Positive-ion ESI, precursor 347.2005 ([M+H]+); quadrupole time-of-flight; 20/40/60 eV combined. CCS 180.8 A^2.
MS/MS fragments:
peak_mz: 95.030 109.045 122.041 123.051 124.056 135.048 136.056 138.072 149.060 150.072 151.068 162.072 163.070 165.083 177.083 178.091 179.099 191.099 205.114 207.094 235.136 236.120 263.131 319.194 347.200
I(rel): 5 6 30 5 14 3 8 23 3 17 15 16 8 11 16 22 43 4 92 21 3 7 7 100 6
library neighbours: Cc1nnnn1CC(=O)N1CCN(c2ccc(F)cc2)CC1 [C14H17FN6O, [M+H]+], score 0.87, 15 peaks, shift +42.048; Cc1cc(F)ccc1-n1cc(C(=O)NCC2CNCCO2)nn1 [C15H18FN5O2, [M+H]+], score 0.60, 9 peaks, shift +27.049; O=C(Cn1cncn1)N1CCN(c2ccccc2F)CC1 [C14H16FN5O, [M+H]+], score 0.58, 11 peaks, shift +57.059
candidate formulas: C12H29F2N4O3P (-3.8 ppm), C17H23FN6O (+4.3 ppm), C9H27FN8O3S (+6.2 ppm), C18H28F2O4 (-6.8 ppm); 36 CHNOPSFCl formulas within 10 ppm
formula: C17H23FN6O
fragments: 205.114 C12H14FN2+; 179.099 C10H12FN2+; 122.041 C7H5FN+
smiles: CC(C)(C)c1nnnn1CC(=O)N1CCN(c2ccccc2F)CC1
